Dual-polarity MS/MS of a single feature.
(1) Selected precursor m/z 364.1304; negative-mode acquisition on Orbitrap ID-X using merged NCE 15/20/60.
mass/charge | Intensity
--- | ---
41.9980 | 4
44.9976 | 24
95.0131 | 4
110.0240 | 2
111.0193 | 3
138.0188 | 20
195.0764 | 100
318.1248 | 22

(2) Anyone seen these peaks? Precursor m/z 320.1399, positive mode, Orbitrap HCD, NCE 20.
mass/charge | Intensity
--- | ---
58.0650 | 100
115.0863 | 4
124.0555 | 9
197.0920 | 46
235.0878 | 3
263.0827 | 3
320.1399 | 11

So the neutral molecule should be 319.1322 from 364.1304 as [M+HCOO]-, 319.1326 from 320.1399 as [M+H]+.
{"formula": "C16H18FN3O3", "fragments": "from the [M+HCOO]- precursor, 318.1248 C16H17FN3O3-; 195.0764 C9H11N2O3-; 138.0188 C6H4NO3-; 95.0131 C5H3O2-; 41.9980 CNO-", "smiles": "O=C(NCC(=O)N1CCC1)C1CC(=O)N(c2ccc(F)cc2)C1"}
